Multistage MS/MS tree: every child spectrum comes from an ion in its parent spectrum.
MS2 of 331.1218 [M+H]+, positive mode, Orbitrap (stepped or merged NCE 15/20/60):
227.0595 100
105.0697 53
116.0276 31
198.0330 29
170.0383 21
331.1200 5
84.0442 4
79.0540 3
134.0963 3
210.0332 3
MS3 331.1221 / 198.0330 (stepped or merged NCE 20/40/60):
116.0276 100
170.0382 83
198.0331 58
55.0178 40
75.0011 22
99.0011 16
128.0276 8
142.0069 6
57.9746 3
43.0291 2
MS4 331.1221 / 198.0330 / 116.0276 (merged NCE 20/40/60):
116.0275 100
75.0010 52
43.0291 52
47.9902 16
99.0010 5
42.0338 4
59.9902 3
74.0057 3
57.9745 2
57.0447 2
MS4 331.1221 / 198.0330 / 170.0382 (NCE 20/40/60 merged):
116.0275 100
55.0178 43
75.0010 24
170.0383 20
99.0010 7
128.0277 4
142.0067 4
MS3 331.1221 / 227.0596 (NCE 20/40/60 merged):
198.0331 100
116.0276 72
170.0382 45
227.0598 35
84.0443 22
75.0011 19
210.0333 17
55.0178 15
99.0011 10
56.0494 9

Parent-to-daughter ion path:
C16H19N4O2S+, minus C9H11N gives C7H8N3O2S+, minus C4H2O2 gives C3H6N3S+
C16H19N4O2S+, minus C9H11N gives C7H8N3O2S+, minus CO gives C6H8N3OS+
C16H19N4O2S+, minus C8H8 gives C8H11N4O2S+
formula: C16H18N4O2S
smiles: Cc1nnc(NC(=O)C2CC(=O)N(C(C)c3ccccc3)C2)s1
